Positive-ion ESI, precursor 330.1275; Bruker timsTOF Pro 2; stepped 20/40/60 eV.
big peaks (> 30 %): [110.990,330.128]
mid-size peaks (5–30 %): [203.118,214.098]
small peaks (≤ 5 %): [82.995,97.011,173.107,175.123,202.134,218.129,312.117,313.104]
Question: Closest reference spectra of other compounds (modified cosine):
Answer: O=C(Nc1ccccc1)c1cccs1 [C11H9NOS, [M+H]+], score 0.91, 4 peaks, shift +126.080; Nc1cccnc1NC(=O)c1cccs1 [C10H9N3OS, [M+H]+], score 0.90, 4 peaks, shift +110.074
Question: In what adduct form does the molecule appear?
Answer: [M+H]+
Question: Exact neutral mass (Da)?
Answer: 329.1198
Question: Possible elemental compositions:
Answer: C17H19N3O2S (+1.3 ppm), C11H25Cl2N5S (-1.7 ppm), C9H24ClN7S2 (-6.4 ppm), C14H23N3O2S2 (-8.9 ppm); 53 CHNOPSFCl formulas within 10 ppm
Question: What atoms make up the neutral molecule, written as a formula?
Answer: C17H19N3O2S
Question: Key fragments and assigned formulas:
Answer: 218.129 C12H16N3O+; 214.098 C12H12N3O+; 203.118 C12H15N2O+; 110.990 C5H3OS+; 82.995 C4H3S+
Question: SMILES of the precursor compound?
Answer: NC(=O)c1ccc(N2CCCCC2)c(NC(=O)c2cccs2)c1
